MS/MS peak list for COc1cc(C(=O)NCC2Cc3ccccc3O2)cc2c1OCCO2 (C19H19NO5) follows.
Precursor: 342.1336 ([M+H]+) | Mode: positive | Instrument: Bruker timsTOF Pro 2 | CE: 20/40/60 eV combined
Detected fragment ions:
342.134 : 5
193.050 : 100
165.055 : 15
137.024 : 9
109.029 : 4
107.013 : 10
81.034 : 2
